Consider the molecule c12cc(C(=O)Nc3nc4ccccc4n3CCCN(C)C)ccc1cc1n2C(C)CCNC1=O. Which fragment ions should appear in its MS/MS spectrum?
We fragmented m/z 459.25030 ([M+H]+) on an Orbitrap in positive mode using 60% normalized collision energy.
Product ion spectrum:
STRONG (over 30%): [241.09717 [C14H13N2O2+]]
MEDIUM (5 to 30%): [58.06514 [C3H8N+] / 86.09635 [C5H12N+] / 188.03433 / 199.05031 [C11H7N2O2+] / 213.10250 [C13H13N2O+]]
WEAK (up to 5%): [84.08076 [C5H10N+]]
